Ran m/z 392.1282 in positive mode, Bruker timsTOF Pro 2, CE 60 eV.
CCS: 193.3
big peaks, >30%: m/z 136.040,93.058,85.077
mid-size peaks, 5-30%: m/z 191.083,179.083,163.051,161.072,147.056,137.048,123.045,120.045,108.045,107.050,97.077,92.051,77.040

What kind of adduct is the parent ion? [M+H]+
State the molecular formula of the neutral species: C18H21N3O5S
Output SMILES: N1(S(=O)(=O)c2ccc(OC)cc2)CCN(Cc2ncccc2C(=O)O)CC1
